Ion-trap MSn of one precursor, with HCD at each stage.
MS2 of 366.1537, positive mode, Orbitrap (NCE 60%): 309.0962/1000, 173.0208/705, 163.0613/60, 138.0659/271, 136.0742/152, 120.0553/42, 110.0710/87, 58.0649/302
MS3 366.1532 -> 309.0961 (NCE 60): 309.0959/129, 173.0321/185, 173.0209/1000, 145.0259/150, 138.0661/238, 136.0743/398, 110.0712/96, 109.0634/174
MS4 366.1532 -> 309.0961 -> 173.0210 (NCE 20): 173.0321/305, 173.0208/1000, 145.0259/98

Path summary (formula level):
C17H19F3N5O+ -(C3H7N)-> C14H12F3N4O+ -(C6H8N4)-> C8H4F3O+
Precursor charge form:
[M+H]+
Determine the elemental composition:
C17H18F3N5O
Report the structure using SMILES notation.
CN1CCN(c2ncc(NC(=O)c3ccc(C(F)(F)F)cc3)cn2)CC1
